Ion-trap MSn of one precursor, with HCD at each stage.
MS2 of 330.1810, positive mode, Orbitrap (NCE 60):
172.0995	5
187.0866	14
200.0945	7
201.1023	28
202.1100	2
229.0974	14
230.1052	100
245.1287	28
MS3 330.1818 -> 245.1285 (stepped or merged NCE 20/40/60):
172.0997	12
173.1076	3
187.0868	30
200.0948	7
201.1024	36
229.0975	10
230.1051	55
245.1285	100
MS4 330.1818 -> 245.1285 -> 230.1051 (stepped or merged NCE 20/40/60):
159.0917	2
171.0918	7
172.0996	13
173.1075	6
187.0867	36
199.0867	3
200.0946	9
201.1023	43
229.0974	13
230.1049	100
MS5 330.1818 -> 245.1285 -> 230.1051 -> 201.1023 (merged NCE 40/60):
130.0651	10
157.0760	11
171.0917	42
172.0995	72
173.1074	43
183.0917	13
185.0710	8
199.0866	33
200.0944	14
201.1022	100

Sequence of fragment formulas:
C18H24N3O3+ -(C4H7NO)-> C14H17N2O2+ -(CH3)-> C13H14N2O2+ -(CHO)-> C12H13N2O+
Adduct: [M+H]+
Formula: C18H23N3O3
Smiles: CC(C)NC(=O)N1Cc2c(C)nc3c(OC)cc(OC)cc3c2C1
